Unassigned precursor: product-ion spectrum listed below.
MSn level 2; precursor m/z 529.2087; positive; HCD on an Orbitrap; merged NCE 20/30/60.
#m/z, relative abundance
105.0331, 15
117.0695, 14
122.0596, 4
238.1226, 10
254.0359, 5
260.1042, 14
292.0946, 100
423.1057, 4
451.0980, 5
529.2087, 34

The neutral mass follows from [M+Na]+ as 529.2087 - 22.9892 = 506.2195 Da.
Within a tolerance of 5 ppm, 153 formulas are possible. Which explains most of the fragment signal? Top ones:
C26H31N6O3P -0.1 ppm, 95%
C27H31ClN6O2 -0.4 ppm, 95%
C24H34N4O6S -0.8 ppm, 95%
C32H30N2O4 -2.1 ppm, 95%
Equal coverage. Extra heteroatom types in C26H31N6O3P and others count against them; C32H30N2O4 stands (-2.1 ppm, RDBE 19).
The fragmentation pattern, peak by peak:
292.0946 C16H15NNaO3+, loss of C16H15NO
260.1042 C16H15NNaO+, loss of C16H15NO3
238.1226 C16H16NO+, loss of C16H14NNaO3
122.0596 C7H8NO+, loss of C25H22NNaO3
117.0695 C9H9+, loss of C23H21N2NaO4
105.0331 C7H5O+, loss of C25H25N2NaO3; benzoyl
Substructure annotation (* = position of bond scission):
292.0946 *OC(=O)C(Cc1ccccc1)NC(=O)c1ccccc1
260.1042 *CC(Cc1ccccc1)NC(=O)c1ccccc1
238.1226 *CC(Cc1ccccc1)NC(=O)c1ccccc1
117.0695 *CC(*)Cc1ccccc1
Our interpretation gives Asperphenamate (C32H30N2O4): O=C(NC(COC(=O)C(Cc1ccccc1)NC(=O)c1ccccc1)Cc1ccccc1)c1ccccc1
Reported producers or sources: Penicillium spathulatum, Begonia nantoensis and others
